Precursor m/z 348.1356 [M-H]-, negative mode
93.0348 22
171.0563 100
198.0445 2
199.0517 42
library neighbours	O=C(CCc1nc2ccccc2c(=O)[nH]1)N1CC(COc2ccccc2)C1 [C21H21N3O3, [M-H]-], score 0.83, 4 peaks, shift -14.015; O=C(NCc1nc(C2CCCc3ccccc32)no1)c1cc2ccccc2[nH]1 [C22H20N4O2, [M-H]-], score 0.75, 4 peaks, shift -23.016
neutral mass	349.1426
formula	C20H19N3O3
fragments	199.0517 C11H7N2O2-, 171.0563 C10H7N2O-, 93.0348 C6H5O-
rdbe	13
smiles	O=C(CCc1nc2ccccc2c(=O)[nH]1)N1CC(Oc2ccccc2)C1
instrument	Bruker timsTOF Pro 2
collision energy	40 eV
ccs	183.3
